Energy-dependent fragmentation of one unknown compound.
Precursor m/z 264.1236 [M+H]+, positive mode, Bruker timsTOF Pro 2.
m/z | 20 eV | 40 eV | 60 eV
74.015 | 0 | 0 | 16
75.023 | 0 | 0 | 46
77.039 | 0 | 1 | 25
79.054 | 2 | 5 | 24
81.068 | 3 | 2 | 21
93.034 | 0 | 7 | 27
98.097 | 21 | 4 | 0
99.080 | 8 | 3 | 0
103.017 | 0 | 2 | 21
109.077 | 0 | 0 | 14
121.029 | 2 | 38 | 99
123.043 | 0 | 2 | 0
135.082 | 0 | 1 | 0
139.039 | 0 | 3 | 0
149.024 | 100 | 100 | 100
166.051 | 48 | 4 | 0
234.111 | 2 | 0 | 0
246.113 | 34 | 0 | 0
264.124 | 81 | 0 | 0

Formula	C14H17NO4
Smiles	CC1(C)OCCC1NC(=O)c1ccc(C(=O)O)cc1
Name	4-[(2,2-dimethyloxolan-3-yl)carbamoyl]benzoic acid
